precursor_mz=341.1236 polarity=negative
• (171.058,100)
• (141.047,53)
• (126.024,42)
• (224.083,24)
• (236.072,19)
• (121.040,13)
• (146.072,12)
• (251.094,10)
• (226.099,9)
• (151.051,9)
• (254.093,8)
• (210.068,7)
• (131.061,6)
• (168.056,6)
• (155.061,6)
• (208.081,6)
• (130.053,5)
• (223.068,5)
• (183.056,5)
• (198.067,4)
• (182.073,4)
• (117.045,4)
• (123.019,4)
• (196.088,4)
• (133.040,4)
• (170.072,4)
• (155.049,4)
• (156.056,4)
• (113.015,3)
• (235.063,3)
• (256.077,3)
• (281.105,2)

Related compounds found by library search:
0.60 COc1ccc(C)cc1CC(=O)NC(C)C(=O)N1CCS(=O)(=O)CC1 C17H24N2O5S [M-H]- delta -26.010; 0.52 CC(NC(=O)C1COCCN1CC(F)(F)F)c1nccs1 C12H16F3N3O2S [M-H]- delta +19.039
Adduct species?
[M-H]-
Monoisotopic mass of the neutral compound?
342.1304
So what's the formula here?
C15H17F3N4O2
Interpreted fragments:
226.099 C13H12N3O-; 224.083 C13H10N3O-; 171.058 C7H8FN2O2-; 146.072 C8H8N3-; 121.040 C6H5N2O-
How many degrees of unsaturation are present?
8
Annotated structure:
O=C(NCc1nc2ccccc2[nH]1)C1COCCN1CC(F)(F)F
Instrument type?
Bruker timsTOF Pro 2
Collision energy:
40 eV
Collision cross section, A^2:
177.9
